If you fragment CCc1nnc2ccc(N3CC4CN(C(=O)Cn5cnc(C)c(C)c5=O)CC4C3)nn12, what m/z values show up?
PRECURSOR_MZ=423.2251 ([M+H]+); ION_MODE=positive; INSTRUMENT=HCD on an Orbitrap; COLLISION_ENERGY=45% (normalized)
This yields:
165.066 [1.00] C8H9N2O2+; 259.167 [0.93] C13H19N6+; 155.082 [0.31]; 137.071 [0.26] C7H9N2O+; 68.049 [0.07] C4H6N+; 423.226 [0.06] C21H27N8O2+; 149.082 [0.03] C7H9N4+
